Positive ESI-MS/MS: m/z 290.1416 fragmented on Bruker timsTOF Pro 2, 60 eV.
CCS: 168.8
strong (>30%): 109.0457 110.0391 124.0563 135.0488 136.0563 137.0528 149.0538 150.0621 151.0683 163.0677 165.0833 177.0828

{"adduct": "[M+H]+", "formula": "C14H16FN5O", "smiles": "CN1CCCN(C(=O)Cn2cncn2)c2ccc(F)cc21"}
